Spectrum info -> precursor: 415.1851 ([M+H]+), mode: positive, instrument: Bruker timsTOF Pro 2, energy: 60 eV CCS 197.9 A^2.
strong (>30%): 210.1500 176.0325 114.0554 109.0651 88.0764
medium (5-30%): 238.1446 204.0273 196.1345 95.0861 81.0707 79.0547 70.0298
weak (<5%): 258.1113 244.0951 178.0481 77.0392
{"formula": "C20H25F3N2O4", "smiles": "c1(NC(=O)CC2(CC(=O)N3CCOCC3)CCCC2)ccc(OC(F)(F)F)cc1"}
